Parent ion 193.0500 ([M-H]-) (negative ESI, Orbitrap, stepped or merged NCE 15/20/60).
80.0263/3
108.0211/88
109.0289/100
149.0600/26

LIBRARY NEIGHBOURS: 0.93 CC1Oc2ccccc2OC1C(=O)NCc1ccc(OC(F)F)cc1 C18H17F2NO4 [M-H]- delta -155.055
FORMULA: C10H10O4
FRAGMENTS: 149.0600 C9H9O2-, 109.0289 C6H5O2-, 108.0211 C6H4O2-
NEUTRAL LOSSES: CO2 (carbon dioxide) to 149.0600
SMILES: c12ccccc1OC(CC(=O)O)CO2
